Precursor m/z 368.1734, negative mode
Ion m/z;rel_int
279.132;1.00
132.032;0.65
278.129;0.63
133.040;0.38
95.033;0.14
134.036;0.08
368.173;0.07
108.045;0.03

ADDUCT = [M-H]-
NEUTRAL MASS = 369.1801
CANDIDATE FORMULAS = C19H23N5O3 (+1.6 ppm), C16H27ClF3N3O (+3.3 ppm), C13H28ClN5O5 (+7.5 ppm); 51 CHNOPSFCl formulas within 10 ppm
FORMULA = C19H23N5O3
GROUPS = lactam, methoxy, benzene ring, pyrazole
SMILES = COCCN1C(=O)CC(CNc2nc3ccccc3o2)C1c1cnn(C)c1
INSTRUMENT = Bruker timsTOF Pro 2
COLLISION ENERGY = 40 eV
CCS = 200.1
